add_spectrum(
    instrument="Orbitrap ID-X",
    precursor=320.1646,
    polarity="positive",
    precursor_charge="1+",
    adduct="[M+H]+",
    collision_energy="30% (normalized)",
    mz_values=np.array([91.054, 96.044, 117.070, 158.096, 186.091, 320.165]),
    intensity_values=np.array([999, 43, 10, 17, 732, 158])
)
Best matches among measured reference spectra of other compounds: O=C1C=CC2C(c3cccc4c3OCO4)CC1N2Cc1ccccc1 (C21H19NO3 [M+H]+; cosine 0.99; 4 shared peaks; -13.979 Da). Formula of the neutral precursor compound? C21H21NO2. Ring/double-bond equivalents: 12. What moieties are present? ketone; methoxy; tertiary amine; benzene ring; pyrrolidine. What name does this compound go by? 8-benzyl-6-(3-methoxyphenyl)-8-azabicyclo[3.2.1]oct-3-en-2-one. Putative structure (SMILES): COc1cccc(C2CC3C(=O)C=CC2N3Cc2ccccc2)c1.
